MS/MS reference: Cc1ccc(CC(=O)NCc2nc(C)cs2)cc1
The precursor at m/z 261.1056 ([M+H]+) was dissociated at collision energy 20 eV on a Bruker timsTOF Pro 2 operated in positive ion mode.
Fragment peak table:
mz,intensity,formula
129.049,999,C5H9N2S+
112.022,918,C5H6NS+
261.107,506,C14H17N2OS+
105.070,435,C8H9+
216.085,38,
